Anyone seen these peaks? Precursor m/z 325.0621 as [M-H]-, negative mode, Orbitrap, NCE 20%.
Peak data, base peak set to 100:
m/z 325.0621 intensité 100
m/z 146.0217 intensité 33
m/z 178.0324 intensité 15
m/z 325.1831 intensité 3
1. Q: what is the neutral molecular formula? C15H13F3N2OS
2. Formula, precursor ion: C15H12F3N2OS-
3. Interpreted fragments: 178.0324 C9H8NOS-; 146.0217 C6H3F3N-
4. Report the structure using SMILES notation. O=C(NCC1(c2ccsc2)CC1)c1ccc(C(F)(F)F)nc1
